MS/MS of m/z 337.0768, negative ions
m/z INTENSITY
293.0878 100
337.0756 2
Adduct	[M-H]-
Neutral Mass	338.0837
Candidate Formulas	C17H14N4O2S (+1.0 ppm), C10H18ClF3N2O5 (-4.6 ppm), C10H11FN10OS (+5.5 ppm); 104 CHNOPSFCl formulas within 10 ppm
Formula	C17H14N4O2S
Fragments	293.0878 C16H13N4S-
Neutral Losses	CO2 (carbon dioxide) to 293.0878
Rdbe	13
Smiles	CC(C)n1ncc2c(C(=O)O)cc(C=Cc3cc(C#N)cs3)nc21
Instrument	Bruker timsTOF Pro 2
Collision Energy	20 eV
Ccs	192.3
